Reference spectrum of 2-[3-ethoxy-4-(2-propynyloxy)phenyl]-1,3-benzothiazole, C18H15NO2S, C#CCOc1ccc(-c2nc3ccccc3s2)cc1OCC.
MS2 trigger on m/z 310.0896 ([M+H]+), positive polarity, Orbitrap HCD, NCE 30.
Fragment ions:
+ (below 5%): 225.061; 227.040; 236.053; 282.058. ++ (5-30%): 226.068; 241.055; 243.034; 253.055; 254.063; 270.058; 271.066; 310.089. +++ (above 30% of base peak): 256.042; 281.050.
